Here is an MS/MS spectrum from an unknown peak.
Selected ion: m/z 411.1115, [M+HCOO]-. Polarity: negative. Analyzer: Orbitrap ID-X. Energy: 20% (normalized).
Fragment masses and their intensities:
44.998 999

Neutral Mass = 366.1135
Precursor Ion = C22H20ClN2O4-
Formula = C21H19ClN2O2
Rdbe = 13
Groups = amide, alcohol, benzene ring, pyridine, aryl chloride
Smiles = O=C(NCC1(C(O)c2ccccc2)CC1)c1cc(Cl)cc2cccnc12
